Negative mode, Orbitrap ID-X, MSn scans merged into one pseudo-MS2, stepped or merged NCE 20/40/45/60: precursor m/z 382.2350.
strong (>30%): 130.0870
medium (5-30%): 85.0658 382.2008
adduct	[M-H]-
formula	C19H33N3O5
smiles	CC(C)CC1NC(=O)C(C)NC(=O)C(CC(C)C)OC(=O)CCCNC1=O
